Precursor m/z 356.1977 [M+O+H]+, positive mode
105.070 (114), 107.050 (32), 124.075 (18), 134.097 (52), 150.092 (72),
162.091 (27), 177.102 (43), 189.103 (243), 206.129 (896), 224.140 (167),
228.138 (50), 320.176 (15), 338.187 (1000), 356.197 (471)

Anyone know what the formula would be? C20H25N3O2. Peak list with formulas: 338.187 C20H24N3O2+, 206.129 C11H16N3O+, 189.103 C11H13N2O+. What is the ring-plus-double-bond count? 10. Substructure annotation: amide; alcohol; tertiary amine; benzene ring; pyridine; piperidine. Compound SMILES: O=C(NCC1CCCN(Cc2cccnc2)C1)c1cccc(CO)c1. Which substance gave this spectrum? 3-(hydroxymethyl)-N-({1-[(pyridin-3-yl)methyl]piperidin-3-yl}methyl)benzamide. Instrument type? Bruker timsTOF Pro 2. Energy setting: 20 eV. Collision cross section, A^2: 188.9.
